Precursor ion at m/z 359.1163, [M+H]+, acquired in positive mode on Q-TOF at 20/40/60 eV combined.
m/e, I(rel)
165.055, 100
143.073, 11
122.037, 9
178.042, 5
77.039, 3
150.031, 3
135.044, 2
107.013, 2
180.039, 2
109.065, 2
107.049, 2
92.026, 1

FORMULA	C19H19ClN2O3
SMILES	COc1ccc(C(=O)NCCc2c[nH]c3c(Cl)cccc23)c(OC)c1
